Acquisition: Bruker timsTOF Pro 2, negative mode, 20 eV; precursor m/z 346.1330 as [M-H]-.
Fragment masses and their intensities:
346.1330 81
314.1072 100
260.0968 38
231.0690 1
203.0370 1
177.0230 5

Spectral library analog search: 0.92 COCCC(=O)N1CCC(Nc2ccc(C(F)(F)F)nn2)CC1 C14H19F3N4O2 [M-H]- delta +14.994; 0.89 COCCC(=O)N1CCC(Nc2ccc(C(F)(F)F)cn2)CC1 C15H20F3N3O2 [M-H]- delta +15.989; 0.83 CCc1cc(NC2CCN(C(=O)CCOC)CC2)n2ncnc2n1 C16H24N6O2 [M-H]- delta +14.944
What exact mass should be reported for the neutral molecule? 347.1401
Empirical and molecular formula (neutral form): C18H22ClN3O2
Label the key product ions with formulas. 314.1072 C17H17ClN3O-; 260.0968 C14H15ClN3-; 177.0230 C9H6ClN2-
Degree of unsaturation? 9
Molecular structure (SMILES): COCCC(=O)N1CCC(Nc2ccnc3cc(Cl)ccc23)CC1
